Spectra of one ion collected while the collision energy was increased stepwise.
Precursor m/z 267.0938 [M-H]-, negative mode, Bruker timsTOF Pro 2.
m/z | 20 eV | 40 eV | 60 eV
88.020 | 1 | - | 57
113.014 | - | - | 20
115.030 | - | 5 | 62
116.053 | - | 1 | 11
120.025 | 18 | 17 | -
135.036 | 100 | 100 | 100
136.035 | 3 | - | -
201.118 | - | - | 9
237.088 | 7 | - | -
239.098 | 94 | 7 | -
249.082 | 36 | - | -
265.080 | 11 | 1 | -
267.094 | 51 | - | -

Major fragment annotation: 249.082 C16H10FN2-, 239.098 C15H12FN2-, 135.036 C7H4FN2-, 120.025 C7H3FN-, 115.030 C7H3N2-, 113.014 C7HN2-
Determine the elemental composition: C16H13FN2O
SMILES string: N#Cc1cc(F)ccc1NC1c2ccccc2CC1O
